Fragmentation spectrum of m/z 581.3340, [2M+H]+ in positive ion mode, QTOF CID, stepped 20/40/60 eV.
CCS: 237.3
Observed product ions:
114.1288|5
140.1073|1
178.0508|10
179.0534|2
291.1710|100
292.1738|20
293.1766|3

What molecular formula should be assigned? C16H22N2O3
For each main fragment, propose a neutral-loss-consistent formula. 291.1710 C16H23N2O3+; 178.0508 C9H8NO3+; 114.1288 C7H16N+
Moieties: amide; phenol; benzene ring; long alkyl chain
Output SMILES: CC(=O)Nc1ccc(O)c(C(=O)N2CCCCCCC2)c1
